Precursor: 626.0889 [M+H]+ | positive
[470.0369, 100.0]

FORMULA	C26H17ClF9N3O3
GROUPS	amide; benzene ring; trifluoromethyl; aryl chloride
SMILES	O=C(CNC(=O)c1ccc(C2=NOC(c3cc(Cl)cc(C(F)(F)F)c3)(C(F)(F)F)C2)c2ccccc12)NCC(F)(F)F
NAME	Afoxolaner
INSTRUMENT	Orbitrap ID-X
COLLISION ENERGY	20% (normalized)
